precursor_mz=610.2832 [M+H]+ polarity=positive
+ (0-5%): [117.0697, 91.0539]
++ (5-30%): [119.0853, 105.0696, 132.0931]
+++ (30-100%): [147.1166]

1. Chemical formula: C35H39N5O3S
2. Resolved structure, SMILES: CCn1c(CCCc2ccc(-c3ccc(NS(=O)(=O)c4ccccc4)cn3)cc2)nn(Cc2ccc(C(C)(C)C)cc2)c1=O
3. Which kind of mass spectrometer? Orbitrap ID-X
4. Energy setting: NCE 45
